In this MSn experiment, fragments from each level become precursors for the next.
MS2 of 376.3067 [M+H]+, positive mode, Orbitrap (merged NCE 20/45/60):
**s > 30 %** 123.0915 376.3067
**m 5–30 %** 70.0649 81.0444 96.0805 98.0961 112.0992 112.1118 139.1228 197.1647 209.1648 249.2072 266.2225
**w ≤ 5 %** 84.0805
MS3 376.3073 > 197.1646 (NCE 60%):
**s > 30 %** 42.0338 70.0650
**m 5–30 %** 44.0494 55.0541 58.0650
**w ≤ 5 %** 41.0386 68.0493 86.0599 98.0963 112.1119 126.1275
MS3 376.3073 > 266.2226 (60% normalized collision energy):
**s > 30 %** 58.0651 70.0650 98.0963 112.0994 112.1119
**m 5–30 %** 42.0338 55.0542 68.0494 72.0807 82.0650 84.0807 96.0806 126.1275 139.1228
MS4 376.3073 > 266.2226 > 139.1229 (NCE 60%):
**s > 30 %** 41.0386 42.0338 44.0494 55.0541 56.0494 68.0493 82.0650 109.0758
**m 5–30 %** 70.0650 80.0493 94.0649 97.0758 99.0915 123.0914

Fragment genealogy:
C21H38N5O+ -(C10H17N3)-> C11H21N2O+
C21H38N5O+ -(C6H10N2)-> C15H28N3O+ -(C7H13NO)-> C8H15N2+
1. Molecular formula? C21H37N5O
2. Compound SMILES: CC(C(=O)N1CCCCCC1)N1CCCN(Cc2nccn2C(C)C)CC1
